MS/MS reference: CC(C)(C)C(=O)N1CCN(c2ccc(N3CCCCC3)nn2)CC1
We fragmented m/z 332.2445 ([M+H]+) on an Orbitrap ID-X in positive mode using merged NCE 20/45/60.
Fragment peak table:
LARGE, > 30 %: 248.1869 [C13H22N5+] / 332.2441 [C18H30N5O+] | MEDIUM, 5–30 %: 57.0697 [C4H9+] / 205.1447 [C11H17N4+] / 246.1713 [C13H20N5+] | SMALL, ≤ 5 %: 122.0710 [C6H8N3+]
